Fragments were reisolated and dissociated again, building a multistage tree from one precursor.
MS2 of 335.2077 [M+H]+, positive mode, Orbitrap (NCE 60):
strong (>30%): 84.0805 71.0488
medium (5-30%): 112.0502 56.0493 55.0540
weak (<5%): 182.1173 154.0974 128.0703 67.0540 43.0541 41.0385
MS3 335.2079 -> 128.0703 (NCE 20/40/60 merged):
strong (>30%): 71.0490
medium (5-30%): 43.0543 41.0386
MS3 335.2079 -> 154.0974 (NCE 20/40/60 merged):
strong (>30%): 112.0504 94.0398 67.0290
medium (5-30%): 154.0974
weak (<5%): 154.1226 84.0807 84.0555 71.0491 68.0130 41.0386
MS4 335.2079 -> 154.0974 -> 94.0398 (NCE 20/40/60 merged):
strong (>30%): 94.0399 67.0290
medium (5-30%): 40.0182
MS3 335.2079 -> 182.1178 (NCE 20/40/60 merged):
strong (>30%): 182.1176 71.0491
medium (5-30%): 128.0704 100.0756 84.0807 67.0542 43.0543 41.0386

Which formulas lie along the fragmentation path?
C17H27N4O3+ -(C11H17N3O)-> C6H10NO2+
C17H27N4O3+ -(C10H15NO2)-> C7H12N3O+ -(C3H8O)-> C4H4N3+
C17H27N4O3+ -(C7H11N3O)-> C10H16NO2+
{"formula": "C17H26N4O3", "smiles": "CCCOc1nccnc1NC1CCN(C(=O)C2CCCO2)CC1", "name": "N-[1-(OXOLANE-2-CARBONYL)PIPERIDIN-4-YL]-3-PROPOXYPYRAZIN-2-AMINE"}
